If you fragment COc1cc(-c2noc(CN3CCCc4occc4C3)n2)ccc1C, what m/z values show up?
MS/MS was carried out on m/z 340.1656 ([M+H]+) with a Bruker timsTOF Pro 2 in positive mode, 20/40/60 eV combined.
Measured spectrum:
77.0392 8 C6H5+
91.0548 7 C7H7+
93.0705 5 C7H9+
107.0497 11 C7H7O+
121.0657 17 C8H9O+
122.0969 9 C8H12N+
150.0920 100 C9H12NO+
340.1663 12 C19H22N3O3+
CCS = 189.6
